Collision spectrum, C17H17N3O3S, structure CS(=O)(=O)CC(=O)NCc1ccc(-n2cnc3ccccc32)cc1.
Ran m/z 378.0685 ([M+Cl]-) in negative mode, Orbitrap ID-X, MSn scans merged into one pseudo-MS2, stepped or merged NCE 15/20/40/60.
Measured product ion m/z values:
    63.962 <4>
    77.978 <6>
    79.957 <5>
    93.001 <100>
    117.046 <4>
    248.083 <22>
    342.092 <87>
    378.069 <13>
